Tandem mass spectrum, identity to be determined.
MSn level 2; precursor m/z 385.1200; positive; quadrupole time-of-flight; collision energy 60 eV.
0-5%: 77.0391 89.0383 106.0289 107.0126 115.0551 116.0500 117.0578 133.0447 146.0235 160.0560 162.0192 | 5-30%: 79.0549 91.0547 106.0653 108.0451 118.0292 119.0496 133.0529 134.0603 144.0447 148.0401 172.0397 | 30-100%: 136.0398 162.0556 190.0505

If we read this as [M+H]+, the neutral should be 385.1200 - 1.0073 = 384.1127 Da.
159 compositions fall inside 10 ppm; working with C20H17FN2O5 (+1.5 ppm; RDBE 13).
With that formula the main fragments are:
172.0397 C10H6NO2+, loss of C10H12FNO3
144.0447 C9H6NO+, loss of C11H12FNO4
136.0398 C7H6NO2+, loss of C13H12FNO3
134.0603 C8H8NO+, loss of C12H10FNO4
119.0496 C8H7O+, loss of C12H11FN2O4
106.0653 C7H8N+, loss of C13H10FNO5
91.0547 C7H7+, loss of C13H11FN2O5; benzyl/tropylium
Fragments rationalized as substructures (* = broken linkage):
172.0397 *c1ccc(C(=O)O)c2c1CCN(*)C2
The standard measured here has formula C20H17FN2O5 and structure C1Cc2c(F)ccc(C(=O)O)c2CN1C(=O)c1cccc2c1OC(C)C(=O)N2.
